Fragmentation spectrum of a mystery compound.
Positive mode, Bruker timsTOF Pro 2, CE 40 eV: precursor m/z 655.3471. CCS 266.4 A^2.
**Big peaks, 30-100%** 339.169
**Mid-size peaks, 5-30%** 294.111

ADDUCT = [2M+Na]+
FORMULA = C18H24N2O3
SMILES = c1coc(C(CNC(=O)COc2cc(C)cc(C)c2)N(C)C)c1
